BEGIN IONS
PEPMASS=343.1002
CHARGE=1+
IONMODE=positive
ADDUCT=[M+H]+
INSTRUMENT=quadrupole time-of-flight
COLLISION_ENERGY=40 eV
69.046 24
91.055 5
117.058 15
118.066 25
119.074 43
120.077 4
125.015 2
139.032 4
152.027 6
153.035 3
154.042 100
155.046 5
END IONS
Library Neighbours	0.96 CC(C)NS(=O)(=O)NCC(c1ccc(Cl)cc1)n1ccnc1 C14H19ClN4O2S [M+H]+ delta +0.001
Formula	C14H19ClN4O2S
Diagnostic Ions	125.015 = chlorobenzyl, 91.055 = benzyl/tropylium
Smiles	CCCNS(=O)(=O)NCC(c1ccc(Cl)cc1)n1ccnc1
